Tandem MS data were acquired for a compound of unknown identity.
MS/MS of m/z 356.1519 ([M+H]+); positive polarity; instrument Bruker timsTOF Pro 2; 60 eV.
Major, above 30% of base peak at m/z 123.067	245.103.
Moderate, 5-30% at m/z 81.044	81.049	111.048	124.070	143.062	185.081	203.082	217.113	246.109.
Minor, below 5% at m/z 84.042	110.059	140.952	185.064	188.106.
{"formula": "C18H18FN5O2", "groups": "methoxy, aniline nitrogen, benzene ring, pyridine, pyrimidine, aryl fluoride", "smiles": "COc1cc(Cc2cnc(N)nc2N)ccc1OCc1ccncc1F", "name": "5-({4-[(3-fluoropyridin-4-yl)methoxy]-3-methoxyphenyl}methyl)pyrimidine-2,4-diamine"}
